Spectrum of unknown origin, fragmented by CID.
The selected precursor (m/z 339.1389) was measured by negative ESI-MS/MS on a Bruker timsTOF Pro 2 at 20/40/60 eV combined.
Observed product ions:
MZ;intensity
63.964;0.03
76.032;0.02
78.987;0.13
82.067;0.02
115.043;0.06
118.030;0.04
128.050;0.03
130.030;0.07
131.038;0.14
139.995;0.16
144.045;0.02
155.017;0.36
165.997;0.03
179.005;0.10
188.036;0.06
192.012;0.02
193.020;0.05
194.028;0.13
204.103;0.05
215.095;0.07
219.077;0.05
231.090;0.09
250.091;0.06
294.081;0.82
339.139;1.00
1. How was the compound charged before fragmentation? [M-H]-
2. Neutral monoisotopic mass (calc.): 340.1457
3. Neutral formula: C16H24N2O4S
4. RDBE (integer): 6
5. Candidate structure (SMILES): CC(C)CC(NC(=O)c1ccc(S(C)(=O)=O)cc1)C(=O)N(C)C
6. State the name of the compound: 2-[(4-methanesulfonylphenyl)formamido]-N,N,4-trimethylpentanamide
